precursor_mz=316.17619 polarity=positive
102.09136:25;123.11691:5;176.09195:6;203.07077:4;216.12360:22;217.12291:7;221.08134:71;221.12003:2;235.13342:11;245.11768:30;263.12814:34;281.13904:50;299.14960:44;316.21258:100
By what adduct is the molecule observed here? [M+NH4]+
Assigned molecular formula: C15H22O6
Annotated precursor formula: C15H26NO6+
Hydrogen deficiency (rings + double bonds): 5
MS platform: Orbitrap ID-X
Energy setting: 20% (normalized)
